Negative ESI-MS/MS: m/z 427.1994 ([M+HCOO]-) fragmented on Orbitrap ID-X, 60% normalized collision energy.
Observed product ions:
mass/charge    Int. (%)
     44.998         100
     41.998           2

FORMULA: C21H26N4O3
SMILES: NC(=O)NCC1CCCN(C(=O)NCc2ccccc2Oc2ccccc2)C1
